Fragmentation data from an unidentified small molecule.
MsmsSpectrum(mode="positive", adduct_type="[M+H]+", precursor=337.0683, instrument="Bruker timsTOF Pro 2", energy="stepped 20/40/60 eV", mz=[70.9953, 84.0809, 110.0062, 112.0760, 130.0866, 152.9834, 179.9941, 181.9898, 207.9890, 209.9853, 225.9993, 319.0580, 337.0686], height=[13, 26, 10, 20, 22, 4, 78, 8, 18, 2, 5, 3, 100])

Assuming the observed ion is [M+H]+, M is 337.0683 - 1.0073 = 336.0610 Da.
Entry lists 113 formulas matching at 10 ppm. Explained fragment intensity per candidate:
C12H17FN2O4S2 -1.1 ppm, 85%
C9H15F3N2O6S +2.2 ppm, 92%
C15H16N2O3S2 +2.3 ppm, 95%
C11H12F3N4O3P +3.3 ppm, 85%
C11H15F2N4O2PS -3.3 ppm, 96%
Equal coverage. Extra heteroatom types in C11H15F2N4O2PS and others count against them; C15H16N2O3S2 stands (+2.3 ppm, RDBE 9).
Peak-by-peak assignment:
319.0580 C15H15N2O2S2+, loss of water (H2O)
207.9890 C9H6NOS2+, loss of C6H11NO2
179.9941 C8H6NS2+, loss of C7H11NO3
130.0866 C6H12NO2+, loss of C9H5NOS2
112.0760 C6H10NO+, loss of C9H7NO2S2
110.0062 C5H4NS+, loss of C10H13NO3S
84.0809 C5H10N+, loss of C10H7NO3S2; tetrahydropyridinium (piperidine type)
Annotated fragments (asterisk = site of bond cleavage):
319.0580 *C(=O)C1CCCN(C(=O)Cc2csc(-c3cccs3)n2)C1
207.9890 *C(=O)Cc1csc(-c2cccs2)n1
179.9941 *Cc1csc(-c2cccs2)n1
130.0866 *N1CCCC(C(=O)O)C1
Match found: C15H16N2O3S2 / O=C(O)C1CCCN(C(=O)Cc2csc(-c3cccs3)n2)C1
